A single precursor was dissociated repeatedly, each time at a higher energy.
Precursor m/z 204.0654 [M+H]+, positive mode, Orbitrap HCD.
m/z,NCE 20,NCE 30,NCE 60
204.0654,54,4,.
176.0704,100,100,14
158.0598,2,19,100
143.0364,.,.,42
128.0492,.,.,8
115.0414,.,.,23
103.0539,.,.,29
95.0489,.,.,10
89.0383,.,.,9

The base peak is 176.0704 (C10H10NO2+) when the collision energy is low and 158.0598 (C10H8NO+) when it is high.
fragments	176.0704 C10H10NO2+, 158.0598 C10H8NO+, 143.0364 C9H5NO+, 115.0414 C8H5N+
formula	C11H9NO3
smiles	COc1ccc2nc(C(=O)O)ccc2c1
